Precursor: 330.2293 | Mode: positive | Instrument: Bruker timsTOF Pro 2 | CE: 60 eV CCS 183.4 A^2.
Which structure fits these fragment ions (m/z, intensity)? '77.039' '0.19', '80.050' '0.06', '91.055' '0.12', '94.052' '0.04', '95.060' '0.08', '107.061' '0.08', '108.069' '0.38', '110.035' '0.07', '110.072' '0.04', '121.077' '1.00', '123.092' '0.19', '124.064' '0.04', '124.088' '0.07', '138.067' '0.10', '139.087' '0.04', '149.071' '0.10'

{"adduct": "[M+H]+", "formula": "C18H27N5O", "smiles": "CCc1nnc(C)cc1C(=O)Nc1cnn(CCC(C)C)c1CC"}
